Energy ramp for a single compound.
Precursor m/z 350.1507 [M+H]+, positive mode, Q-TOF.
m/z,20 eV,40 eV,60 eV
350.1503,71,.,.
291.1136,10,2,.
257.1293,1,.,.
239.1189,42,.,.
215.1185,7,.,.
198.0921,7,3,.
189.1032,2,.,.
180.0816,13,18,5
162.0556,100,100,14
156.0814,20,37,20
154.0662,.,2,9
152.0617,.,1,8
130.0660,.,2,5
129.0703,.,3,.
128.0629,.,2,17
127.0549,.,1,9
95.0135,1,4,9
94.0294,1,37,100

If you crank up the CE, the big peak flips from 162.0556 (C9H8NO2+) to 94.0294 (C5H4NO+).
- Determine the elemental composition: C20H19N3O3
- Canonical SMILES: C#Cc1cccc(N(CC(=O)NC)Cc2nc(-c3ccco3)oc2C)c1
